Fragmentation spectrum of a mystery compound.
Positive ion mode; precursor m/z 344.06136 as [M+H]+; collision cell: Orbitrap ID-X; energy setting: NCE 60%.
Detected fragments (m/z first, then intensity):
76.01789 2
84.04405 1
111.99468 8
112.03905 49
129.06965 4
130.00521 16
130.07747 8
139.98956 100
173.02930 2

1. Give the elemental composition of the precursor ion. C17H15ClN3OS+
2. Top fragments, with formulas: 139.98956 C6H3ClNO+, 111.99468 C5H3ClN+
3. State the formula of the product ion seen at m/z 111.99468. C5H3ClN+
4. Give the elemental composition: C17H14ClN3OS
5. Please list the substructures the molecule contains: amide; benzene ring; pyridine; thiazole; aryl chloride
6. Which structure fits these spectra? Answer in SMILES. c1(NC(=O)c2cccnc2Cl)nc(-c2ccc(C)cc2C)cs1
